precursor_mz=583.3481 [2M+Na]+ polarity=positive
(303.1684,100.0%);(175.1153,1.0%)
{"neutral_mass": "280.1787", "formula": "C15H24N2O3", "instrument": "Bruker timsTOF Pro 2", "collision_energy": "40 eV", "ccs": "291.8"}
